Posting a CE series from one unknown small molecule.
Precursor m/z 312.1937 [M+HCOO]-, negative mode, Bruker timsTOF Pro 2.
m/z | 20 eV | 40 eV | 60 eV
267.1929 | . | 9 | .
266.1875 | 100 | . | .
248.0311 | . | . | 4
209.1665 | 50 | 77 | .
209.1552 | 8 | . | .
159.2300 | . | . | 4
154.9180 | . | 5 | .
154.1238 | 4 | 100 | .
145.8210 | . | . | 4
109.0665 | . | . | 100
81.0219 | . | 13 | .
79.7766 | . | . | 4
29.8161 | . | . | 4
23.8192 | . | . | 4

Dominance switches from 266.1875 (C14H24N3O2-) to 109.0665 (C7H9O-) across the collision energy range.
1. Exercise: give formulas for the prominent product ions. 266.1875 C14H24N3O2-; 209.1665 C12H21N2O-; 154.1238 C9H16NO-; 109.0665 C7H9O-; 81.0219 C4H3NO-
2. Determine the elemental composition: C14H25N3O2
3. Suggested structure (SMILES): CNC(=O)NC1CN(C(=O)C2(CC(C)C)CCC2)C1
